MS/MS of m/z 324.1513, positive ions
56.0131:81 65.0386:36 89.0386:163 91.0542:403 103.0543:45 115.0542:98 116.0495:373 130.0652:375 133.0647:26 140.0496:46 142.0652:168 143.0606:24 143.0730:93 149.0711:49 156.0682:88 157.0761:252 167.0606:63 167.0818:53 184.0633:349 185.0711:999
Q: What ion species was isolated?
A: [M+H]+
Q: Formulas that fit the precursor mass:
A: C13H23ClF5N (+0.3 ppm), C19H18FN3O (+2.0 ppm), C11H19F6N3O (+2.5 ppm), C11H22FN5O3S (+4.0 ppm), C19H21N3S (-4.9 ppm); 20 CHNOPSFCl formulas within 5 ppm
Q: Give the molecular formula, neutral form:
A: C19H18FN3O
Q: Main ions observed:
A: 185.0711 C11H9N2O+; 130.0652 C9H8N+; 91.0542 C7H7+
Q: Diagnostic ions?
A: 91.0542 = benzyl/tropylium
Q: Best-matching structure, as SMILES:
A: Fc1ccccc1CCNCc1cccc(Oc2ncccn2)c1
Q: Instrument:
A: Orbitrap ID-X
Q: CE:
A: NCE 60%
